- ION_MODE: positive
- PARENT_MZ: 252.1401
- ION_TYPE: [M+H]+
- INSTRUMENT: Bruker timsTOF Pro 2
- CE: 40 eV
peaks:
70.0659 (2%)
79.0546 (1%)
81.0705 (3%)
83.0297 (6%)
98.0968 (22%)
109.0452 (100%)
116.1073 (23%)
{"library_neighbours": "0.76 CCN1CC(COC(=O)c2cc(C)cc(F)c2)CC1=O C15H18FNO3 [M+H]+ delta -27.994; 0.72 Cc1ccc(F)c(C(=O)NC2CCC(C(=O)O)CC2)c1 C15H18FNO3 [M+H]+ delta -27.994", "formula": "C14H18FNO2", "groups": "amide; alcohol; benzene ring; piperidine; aryl fluoride", "smiles": "O=C(Cc1cccc(F)c1)N1CCCC(CO)C1"}
